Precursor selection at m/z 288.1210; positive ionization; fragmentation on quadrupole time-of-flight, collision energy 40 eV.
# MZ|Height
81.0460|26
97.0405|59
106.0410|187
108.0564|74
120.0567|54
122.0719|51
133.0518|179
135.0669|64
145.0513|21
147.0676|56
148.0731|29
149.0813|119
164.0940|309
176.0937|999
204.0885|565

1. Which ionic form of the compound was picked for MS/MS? [M+H]+
2. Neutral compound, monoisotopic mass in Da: 287.1131
3. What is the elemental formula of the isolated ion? C12H14N7O2+
4. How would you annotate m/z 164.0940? C7H10N5+
5. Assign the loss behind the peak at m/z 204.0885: C3H4N2O
6. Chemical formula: C12H13N7O2
7. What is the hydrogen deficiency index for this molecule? 10
8. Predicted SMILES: CN(C)c1ncnc2c1ncn2CC(=O)Nc1ccon1
9. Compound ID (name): 2-[6-(dimethylamino)-9H-purin-9-yl]-N-(1,2-oxazol-3-yl)acetamide
